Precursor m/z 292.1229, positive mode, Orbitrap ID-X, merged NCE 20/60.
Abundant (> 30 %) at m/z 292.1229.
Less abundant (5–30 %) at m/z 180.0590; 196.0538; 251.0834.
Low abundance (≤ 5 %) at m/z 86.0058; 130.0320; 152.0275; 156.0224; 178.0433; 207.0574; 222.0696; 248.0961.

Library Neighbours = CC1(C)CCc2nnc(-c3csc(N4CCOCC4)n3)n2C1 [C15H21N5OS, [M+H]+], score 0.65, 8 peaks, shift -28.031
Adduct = [M+H]+
Neutral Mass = 291.1154
Formula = C13H17N5OS
Precursor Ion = C13H18N5OS+
Fragments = 251.0834 C10H13N5OS+
Smiles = c1sc(N2CCOCC2)nc1-c1nnc2n1CCCC2
